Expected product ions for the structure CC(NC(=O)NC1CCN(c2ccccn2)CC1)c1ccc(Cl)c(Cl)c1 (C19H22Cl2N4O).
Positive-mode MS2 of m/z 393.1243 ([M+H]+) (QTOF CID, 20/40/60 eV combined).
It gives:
* 107.0607 / 77 <C6H7N2+>
* 133.0767 / 18 <C8H9N2+>
* 161.1081 / 29 <C10H13N2+>
* 172.9926 / 11 <C8H7Cl2+>
* 178.1349 / 10
* 204.1140 / 100 <C11H14N3O+>
* 393.1253 / 26 <C19H23Cl2N4O+>
CCS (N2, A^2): 182.4
